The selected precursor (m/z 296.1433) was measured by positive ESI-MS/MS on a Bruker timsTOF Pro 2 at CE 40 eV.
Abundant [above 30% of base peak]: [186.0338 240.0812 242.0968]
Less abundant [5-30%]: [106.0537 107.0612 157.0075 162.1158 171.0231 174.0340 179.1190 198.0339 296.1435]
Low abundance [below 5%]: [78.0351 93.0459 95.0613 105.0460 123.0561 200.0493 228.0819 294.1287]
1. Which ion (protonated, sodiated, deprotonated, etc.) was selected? [M+H]+
2. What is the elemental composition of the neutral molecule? C14H21N3O2S
3. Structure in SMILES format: CC1CCCN1c1ccc(S(=O)(=O)NCC2CC2)cn1
